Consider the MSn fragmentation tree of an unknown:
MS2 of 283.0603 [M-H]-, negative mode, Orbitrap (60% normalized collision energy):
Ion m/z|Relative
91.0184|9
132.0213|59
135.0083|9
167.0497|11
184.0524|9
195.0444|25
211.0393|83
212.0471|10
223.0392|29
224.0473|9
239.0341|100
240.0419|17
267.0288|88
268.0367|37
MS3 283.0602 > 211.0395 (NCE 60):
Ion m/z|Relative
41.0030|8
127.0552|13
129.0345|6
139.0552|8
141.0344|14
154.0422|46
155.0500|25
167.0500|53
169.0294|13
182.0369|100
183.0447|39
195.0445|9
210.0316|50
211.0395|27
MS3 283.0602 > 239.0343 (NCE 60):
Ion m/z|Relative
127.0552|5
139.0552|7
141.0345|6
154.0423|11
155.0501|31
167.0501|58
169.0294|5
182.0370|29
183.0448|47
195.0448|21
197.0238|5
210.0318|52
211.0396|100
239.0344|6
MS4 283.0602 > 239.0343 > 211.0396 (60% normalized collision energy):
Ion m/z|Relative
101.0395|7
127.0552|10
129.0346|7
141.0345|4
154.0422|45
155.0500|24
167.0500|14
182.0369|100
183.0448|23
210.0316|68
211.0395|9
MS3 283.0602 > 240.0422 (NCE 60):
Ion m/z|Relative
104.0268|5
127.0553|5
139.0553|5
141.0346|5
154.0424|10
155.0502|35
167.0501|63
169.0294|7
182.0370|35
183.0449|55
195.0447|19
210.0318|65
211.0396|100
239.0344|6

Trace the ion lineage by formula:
C16H11O5- -(C2H4O)-> C14H7O4- -(CO)-> C13H7O3-
C16H11O5- -(C2H3O)-> C14H8O4-
Give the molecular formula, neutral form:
C16H12O5
Any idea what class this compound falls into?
Phenylpropanoids and polyketides > Isoflavonoids > O-methylated isoflavonoids
NPClassifier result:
Shikimates and Phenylpropanoids; Isoflavonoids; Isoflavones
Structural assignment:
COc1ccc(-c2coc3cc(O)cc(O)c3c2=O)cc1
So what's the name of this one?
biochanin A
